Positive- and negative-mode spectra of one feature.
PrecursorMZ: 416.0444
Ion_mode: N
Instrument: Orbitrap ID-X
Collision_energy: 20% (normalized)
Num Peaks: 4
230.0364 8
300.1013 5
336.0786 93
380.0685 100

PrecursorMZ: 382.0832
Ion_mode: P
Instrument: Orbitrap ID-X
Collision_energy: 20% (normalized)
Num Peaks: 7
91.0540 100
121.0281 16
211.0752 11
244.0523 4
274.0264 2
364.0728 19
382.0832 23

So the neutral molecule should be 381.0750 from 416.0444 as [M+Cl]-; 381.0759 from 382.0832 as [M+H]+.
Q: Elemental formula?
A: C21H16ClNO4
Q: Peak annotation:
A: from the [M+H]+ precursor, 364.0728 C21H15ClNO3+; 244.0523 C14H11ClNO+; 211.0752 C14H11O2+; 121.0281 C7H5O2+; 91.0540 C7H7+
Q: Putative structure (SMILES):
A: O=C(Nc1ccc(Cl)c(C(=O)O)c1)c1ccc(OCc2ccccc2)cc1
